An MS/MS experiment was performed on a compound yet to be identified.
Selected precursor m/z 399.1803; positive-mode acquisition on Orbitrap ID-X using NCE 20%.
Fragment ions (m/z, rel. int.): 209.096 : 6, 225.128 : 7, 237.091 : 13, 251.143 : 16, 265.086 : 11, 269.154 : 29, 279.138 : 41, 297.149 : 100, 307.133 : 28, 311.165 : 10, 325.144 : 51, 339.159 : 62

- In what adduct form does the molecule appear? [M+H-H2O]+
- Proposed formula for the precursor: C23H27O6+
- Assign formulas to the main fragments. 339.159 C21H23O4+, 325.144 C20H21O4+, 307.133 C20H19O3+, 297.149 C19H21O3+, 279.138 C19H19O2+, 269.154 C18H21O2+, 251.143 C18H19O+, 237.091 C16H13O2+
- Neutral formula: C23H28O7
- Degrees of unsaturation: 10
- Compound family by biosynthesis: Terpenoids; Diterpenoids
- Putative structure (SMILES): c1c(C(C)C)cc2c(c1O)C1(C)C=CC(=O)C(C)(C(=O)OC)C1C(OC(C)=O)C2O
- Anyone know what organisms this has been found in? Leonurus sibiricus, Chaiturus marrubiastrum
